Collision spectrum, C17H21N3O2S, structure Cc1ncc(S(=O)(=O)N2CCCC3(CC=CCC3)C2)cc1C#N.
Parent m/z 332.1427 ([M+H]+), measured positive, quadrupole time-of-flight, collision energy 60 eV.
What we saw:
77.0396/10
78.0347/11
79.0553/25
80.0501/9
91.0423/7
91.0548/28
92.0500/9
96.0814/100
105.0452/10
105.0707/9
106.0528/8
107.0608/23
107.0862/8
118.0534/34
119.0612/41
150.1284/23
